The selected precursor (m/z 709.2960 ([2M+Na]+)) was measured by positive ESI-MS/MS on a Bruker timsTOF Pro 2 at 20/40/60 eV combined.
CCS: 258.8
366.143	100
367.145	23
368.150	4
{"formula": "C18H21N3O4", "precursor_ion": "C36H42N6NaO8+"}
